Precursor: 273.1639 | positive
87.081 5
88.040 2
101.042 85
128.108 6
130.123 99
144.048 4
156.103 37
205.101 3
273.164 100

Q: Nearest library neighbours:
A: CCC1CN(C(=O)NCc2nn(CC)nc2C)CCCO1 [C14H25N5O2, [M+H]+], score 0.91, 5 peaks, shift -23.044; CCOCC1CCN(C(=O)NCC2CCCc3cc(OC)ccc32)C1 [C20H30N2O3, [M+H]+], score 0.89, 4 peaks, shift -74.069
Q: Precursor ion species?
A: [M+H]+
Q: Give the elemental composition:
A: C13H24N2O2S
Q: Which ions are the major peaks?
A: 156.103 C8H14NO2+; 130.123 C7H16NO+; 101.042 C5H9S+
Q: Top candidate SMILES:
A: CCC1(C)CN(C(=O)NCC2CCCS2)CCO1
Q: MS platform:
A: Bruker timsTOF Pro 2
Q: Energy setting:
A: 20 eV
Q: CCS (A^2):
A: 163.2
